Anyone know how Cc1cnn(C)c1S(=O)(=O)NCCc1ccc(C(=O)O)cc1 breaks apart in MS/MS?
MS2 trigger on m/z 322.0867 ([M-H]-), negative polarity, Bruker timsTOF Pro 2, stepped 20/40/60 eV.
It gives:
• 91.055 — 15
• 135.045 — 100
• 174.034 — 13
• 278.098 — 7
• 322.087 — 99
